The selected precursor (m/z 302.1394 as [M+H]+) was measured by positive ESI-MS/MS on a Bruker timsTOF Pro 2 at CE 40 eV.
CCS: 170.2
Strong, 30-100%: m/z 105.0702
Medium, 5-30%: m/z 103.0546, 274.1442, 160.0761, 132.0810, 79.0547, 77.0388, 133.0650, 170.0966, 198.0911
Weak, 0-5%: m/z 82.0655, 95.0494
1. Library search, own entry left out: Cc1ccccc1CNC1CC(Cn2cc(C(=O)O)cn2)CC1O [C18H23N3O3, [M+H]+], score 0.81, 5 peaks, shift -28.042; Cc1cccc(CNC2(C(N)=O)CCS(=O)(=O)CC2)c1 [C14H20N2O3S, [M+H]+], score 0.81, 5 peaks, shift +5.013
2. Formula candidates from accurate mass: C11H25Cl2N3O2 (-0.9 ppm), C10H16F5N5 (-1.5 ppm), C17H19NO4 (+2.4 ppm), C10H24FN3O2S2 (+9.1 ppm); 31 CHNOPSFCl formulas within 10 ppm
3. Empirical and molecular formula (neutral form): C17H19NO4
4. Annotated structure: O=C(C1Cc2ccccc21)N1CC2COCCC2(C(=O)O)C1
